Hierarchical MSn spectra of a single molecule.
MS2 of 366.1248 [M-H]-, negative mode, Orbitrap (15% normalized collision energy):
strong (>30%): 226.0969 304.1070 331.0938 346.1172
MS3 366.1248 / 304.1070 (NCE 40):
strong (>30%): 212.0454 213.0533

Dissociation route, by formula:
C20H17FN3O3-, minus C2H3FO gives C18H14N3O2-
1. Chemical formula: C20H18FN3O3
2. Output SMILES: n1oc(C)cc1NC(=O)C(Cc1ccccc1)NC(=O)c1ccccc1F
